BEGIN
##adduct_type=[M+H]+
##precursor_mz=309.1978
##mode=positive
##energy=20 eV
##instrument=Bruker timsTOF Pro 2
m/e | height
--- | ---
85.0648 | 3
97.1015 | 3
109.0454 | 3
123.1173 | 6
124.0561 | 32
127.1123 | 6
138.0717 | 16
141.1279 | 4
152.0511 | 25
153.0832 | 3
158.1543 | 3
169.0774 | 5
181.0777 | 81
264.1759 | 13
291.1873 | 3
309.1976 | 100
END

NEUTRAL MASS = 308.1900
FRAGMENTS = 181.0777 C9H10FN2O+, 152.0511 C8H7FNO+, 124.0561 C7H7FN+
FORMULA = C17H25FN2O2
RDBE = 6
GROUPS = amide, secondary amine, benzene ring, aryl fluoride
SMILES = CC(C)(C)C1OCCC1CNC(C(N)=O)c1ccc(F)cc1
